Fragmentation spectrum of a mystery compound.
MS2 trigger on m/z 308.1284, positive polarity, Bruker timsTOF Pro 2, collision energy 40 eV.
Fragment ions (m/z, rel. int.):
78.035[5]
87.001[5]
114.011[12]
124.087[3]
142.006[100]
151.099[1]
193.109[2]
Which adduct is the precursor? [M+H]+. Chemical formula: C14H18ClN5O. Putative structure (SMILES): Cc1cc(N2CCN(C(=O)c3cc(Cl)cn3C)CC2)n[nH]1.
